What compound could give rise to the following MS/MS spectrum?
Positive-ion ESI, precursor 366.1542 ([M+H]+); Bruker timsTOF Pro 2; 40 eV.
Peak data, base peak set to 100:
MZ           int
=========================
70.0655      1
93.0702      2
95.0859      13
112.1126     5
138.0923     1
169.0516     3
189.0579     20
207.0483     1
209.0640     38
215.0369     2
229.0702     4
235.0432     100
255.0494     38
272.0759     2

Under [M+H]+, neutral M equals 366.1542 - 1.0073 = 365.1469 Da.
Mass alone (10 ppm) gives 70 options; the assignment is C17H18F3N5O, error +1.6 ppm, RDBE 10.
Fragment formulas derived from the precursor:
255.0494 C10H6F3N4O+, loss of C7H13N
235.0432 C10H5F2N4O+, loss of C7H14FN
229.0702 C9H8F3N4+, loss of C8H11NO
112.1126 C7H14N+, loss of C10H5F3N4O
95.0859 C7H11+, loss of C10H8F3N5O
These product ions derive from O=C(Nc1ccn(-c2ncccc2C(F)(F)F)n1)N1CCCC1C1CC1, molecular formula C17H18F3N5O.
